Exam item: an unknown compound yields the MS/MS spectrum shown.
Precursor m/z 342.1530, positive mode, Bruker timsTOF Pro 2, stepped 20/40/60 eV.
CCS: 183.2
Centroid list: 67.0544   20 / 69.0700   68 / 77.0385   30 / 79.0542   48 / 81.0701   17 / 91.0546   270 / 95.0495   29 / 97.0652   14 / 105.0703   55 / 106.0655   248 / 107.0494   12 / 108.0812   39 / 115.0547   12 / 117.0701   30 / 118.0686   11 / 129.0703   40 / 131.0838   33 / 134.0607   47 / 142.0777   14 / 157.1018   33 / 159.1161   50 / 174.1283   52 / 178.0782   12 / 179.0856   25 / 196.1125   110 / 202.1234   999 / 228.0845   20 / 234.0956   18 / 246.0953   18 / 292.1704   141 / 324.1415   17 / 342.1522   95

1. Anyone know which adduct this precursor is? [M+H]+
2. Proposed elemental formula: C20H23NO2S
3. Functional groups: amide, benzene ring
4. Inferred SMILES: c1ccc(CS(=O)Cc2ccccc2)cc1NC(=O)C1CCCC1
